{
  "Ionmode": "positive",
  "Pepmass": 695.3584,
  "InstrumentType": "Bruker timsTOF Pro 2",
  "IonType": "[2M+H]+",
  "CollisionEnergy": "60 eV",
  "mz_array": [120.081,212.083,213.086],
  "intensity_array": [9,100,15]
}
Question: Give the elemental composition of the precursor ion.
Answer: C40H43N10O2+
Question: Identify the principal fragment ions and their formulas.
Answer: 212.083 C12H10N3O+; 120.081 C8H10N+
Question: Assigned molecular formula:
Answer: C20H21N5O
Question: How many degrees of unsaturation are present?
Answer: 13
Question: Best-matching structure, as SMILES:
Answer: O=C(c1ccc(-c2nc(C3CC3)n[nH]2)cc1)N1CCCC1c1ccc[nH]1
